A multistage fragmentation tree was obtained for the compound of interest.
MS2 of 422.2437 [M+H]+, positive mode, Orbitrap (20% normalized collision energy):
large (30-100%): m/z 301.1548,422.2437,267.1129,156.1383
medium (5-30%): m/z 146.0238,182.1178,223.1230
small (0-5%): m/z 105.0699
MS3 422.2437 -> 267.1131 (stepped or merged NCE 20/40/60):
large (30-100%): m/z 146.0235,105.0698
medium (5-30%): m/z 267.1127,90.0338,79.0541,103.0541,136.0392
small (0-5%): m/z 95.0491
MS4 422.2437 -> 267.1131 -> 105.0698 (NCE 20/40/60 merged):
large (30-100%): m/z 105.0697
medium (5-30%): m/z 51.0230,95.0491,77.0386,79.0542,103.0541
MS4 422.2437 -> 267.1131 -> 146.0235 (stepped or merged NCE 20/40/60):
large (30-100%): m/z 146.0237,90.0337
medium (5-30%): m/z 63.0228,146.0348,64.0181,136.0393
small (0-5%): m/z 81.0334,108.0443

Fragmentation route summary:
C25H32N3O3+ -(C9H17NO)-> C16H15N2O2+ -(C8H6N2O2)-> C8H9+
C25H32N3O3+ -(C9H17NO)-> C16H15N2O2+ -(C8H11N)-> C8H4NO2+
Formula: C25H31N3O3
Smiles: C1CC(C2CCOCC2)CN1C(=O)Nc1ccc(C(=O)NCCc2ccccc2)cc1
